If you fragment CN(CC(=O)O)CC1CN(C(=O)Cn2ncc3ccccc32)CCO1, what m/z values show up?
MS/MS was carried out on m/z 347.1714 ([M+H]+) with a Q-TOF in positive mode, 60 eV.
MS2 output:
mz <- c(70.0656, 74.0605, 77.0387, 82.0654, 100.0765, 102.0545, 103.0546, 104.0500, 128.0711, 131.0612)
rel_int <- c(0.04, 0.05, 0.29, 0.03, 0.04, 0.03, 0.32, 0.24, 0.09, 1.00)
assignment <- c("C4H8N+", "C3H8NO+", "C6H5+", "C5H8N+", "C5H10NO+", "C4H8NO2+", NA, NA, "C6H10NO2+", "C8H7N2+")
CCS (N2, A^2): 173.8
